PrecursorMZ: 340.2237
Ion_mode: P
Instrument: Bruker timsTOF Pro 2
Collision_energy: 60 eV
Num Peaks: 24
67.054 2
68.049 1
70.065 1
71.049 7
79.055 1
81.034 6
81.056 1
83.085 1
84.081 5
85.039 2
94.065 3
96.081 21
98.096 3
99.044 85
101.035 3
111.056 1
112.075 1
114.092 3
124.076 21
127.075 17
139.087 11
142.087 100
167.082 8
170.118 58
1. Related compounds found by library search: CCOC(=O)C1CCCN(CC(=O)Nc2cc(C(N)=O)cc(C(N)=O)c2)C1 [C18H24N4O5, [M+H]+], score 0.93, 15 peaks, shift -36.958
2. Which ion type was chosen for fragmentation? [M+H]+
3. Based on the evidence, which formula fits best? C17H29N3O4
4. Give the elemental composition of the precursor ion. C17H30N3O4+
5. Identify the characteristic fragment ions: 84.081 = tetrahydropyridinium (piperidine type)
6. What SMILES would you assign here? CCOC(=O)C1CCCN(CC(=O)NC(=O)NC2CCCCC2)C1
